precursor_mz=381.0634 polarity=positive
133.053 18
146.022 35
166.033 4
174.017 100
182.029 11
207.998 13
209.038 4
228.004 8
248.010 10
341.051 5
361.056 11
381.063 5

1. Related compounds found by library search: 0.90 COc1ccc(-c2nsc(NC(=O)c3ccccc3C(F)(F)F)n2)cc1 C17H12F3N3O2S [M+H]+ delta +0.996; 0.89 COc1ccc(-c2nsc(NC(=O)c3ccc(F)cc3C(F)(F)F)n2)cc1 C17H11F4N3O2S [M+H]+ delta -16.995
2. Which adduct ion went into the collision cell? [M+H]+
3. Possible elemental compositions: C17H17Cl2F3O2 (+0.9 ppm), C16H11F3N4O2S (+1.7 ppm), C9H15ClF2N4O8 (+3.9 ppm), C13H12N6O6S (+5.8 ppm), C15H13ClN4O6 (+9.9 ppm); 192 CHNOPSFCl formulas within 10 ppm
4. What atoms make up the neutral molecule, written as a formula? C16H11F3N4O2S
5. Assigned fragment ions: 361.056 C16H11F2N4O2S+, 341.051 C16H10FN4O2S+, 174.017 C7H3F3NO+, 146.022 C6H3F3N+
6. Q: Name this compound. N-[3-(4-methoxyphenyl)-1,2,4-thiadiazol-5-yl]-2-(trifluoromethyl)pyridine-3-carboxamide
7. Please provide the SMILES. COc1ccc(-c2nsc(NC(=O)c3cccnc3C(F)(F)F)n2)cc1
8. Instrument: Bruker timsTOF Pro 2
9. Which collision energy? 40 eV
10. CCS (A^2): 182.0
